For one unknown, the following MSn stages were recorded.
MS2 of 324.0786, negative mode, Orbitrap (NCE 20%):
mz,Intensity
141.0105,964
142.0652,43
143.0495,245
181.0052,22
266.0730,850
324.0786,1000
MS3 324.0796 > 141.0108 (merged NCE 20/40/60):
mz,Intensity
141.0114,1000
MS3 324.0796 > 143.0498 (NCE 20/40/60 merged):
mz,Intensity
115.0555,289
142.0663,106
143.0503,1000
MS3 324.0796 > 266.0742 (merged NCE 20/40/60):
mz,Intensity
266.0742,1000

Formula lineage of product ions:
C19H15ClNO2- -(C12H9NO)-> C7H6ClO-
C19H15ClNO2- -(C2H2O2)-> C17H13ClN-
{"adduct": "[M-H]-", "formula": "C19H16ClNO2", "smiles": "Cc1cc(Cl)ccc1OCC(=O)Nc1ccc2ccccc2c1"}
